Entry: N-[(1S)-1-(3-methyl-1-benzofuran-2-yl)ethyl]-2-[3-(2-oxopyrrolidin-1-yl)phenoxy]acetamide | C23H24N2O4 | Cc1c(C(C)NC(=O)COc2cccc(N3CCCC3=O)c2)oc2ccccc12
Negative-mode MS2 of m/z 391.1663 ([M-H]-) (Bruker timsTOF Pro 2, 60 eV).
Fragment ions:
108.0453 45 C6H6NO-
134.0617 73 C8H8NO-
148.0762 72 C9H10NO-
158.0597 20 C10H8NO-
175.0871 68 C10H11N2O-
176.0724 999 C10H10NO2-
Ion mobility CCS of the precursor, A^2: 192.1
